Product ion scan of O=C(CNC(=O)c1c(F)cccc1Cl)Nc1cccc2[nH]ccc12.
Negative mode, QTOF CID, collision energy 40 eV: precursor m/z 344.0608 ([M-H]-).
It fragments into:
131.0614 ... 100; 171.0556 ... 71; 214.0628 ... 69; 143.0625 ... 22; 157.0401 ... 19; 186.0671 ... 15; 141.0474 ... 6; 144.0446 ... 5; 141.0444 ... 3
